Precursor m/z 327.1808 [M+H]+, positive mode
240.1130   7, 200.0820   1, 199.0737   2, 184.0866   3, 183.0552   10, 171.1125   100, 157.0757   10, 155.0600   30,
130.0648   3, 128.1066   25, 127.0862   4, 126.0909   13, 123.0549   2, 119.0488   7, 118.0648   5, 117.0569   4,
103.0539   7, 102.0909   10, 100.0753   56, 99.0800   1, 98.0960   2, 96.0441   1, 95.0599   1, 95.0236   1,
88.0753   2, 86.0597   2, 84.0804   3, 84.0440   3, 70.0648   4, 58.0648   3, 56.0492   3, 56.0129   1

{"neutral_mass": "326.1743", "formula": "C18H22N4O2", "fragments": "240.1130 C14H14N3O+, 183.0552 C11H7N2O+, 157.0757 C10H9N2+, 155.0600 C10H7N2+, 128.1066 C7H14NO+, 126.0909 C7H12NO+, 102.0909 C5H12NO+, 100.0753 C5H10NO+", "diagnostic_ions": "100.0753 = methylene-morpholinium", "groups": "tertiary amine, nitrile, benzene ring, morpholine", "smiles": "Cc1ccc(-c2nc(C#N)c(NCCCN3CCOCC3)o2)cc1", "name": "2-(4-methylphenyl)-5-{[3-(4-morpholinyl)propyl]amino}-1,3-oxazole-4-carbonitrile", "instrument": "Orbitrap ID-X", "collision_energy": "NCE 60"}
